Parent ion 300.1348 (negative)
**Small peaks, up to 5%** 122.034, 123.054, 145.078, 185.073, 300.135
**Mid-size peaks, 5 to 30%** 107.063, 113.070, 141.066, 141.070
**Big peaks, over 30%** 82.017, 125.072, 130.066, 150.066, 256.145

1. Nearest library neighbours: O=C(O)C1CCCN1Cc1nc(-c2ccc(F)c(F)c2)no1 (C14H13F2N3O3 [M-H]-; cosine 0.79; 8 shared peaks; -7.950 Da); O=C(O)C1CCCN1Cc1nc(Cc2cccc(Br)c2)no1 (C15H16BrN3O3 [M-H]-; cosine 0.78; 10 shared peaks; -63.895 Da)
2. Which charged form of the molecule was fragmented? [M-H]-
3. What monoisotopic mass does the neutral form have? 301.1426
4. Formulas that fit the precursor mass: C16H19N3O3 (-1.9 ppm), C9H24FN5OS2 (+4.8 ppm), C10H24ClN3O5 (+5.4 ppm), C14H18F3N3O (+6.2 ppm); 28 CHNOPSFCl formulas within 10 ppm
5. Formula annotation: C16H19N3O3
6. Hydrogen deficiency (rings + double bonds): 9
7. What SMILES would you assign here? Cc1ccccc1Cc1noc(CN2CCCC2C(=O)O)n1
8. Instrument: Bruker timsTOF Pro 2
9. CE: 20 eV
10. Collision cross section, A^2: 183.2
